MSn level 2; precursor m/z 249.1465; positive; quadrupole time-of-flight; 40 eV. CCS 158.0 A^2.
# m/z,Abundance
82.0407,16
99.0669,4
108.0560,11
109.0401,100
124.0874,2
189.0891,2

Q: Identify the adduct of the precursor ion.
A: [M+H]+
Q: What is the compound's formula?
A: C11H16N6O
Q: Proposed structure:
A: n1cnn(C(C)C)c1CNC(=O)c1cc(C)n[nH]1
